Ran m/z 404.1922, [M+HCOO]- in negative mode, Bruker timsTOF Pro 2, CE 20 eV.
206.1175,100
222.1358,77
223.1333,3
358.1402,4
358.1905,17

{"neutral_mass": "359.1957", "candidate_formulas": "C18H25N5O3 (-4.9 ppm), C17H33Cl2F2N (-5.1 ppm), C12H31Cl2N7O (-7.6 ppm), C16H30ClN5S (+8.2 ppm); 42 CHNOPSFCl formulas within 10 ppm", "formula": "C18H25N5O3", "smiles": "CCn1ncnc1CNC(=O)N1Cc2ccc(OC)cc2OC(C)(C)C1"}
